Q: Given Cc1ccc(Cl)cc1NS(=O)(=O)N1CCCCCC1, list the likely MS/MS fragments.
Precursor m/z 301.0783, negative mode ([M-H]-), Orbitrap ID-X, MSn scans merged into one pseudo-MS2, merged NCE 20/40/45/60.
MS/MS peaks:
301.078; 100
139.019; 32
63.962; 23
140.999; 9
64.970; 8
162.059; 8
202.981; 8
140.027; 2
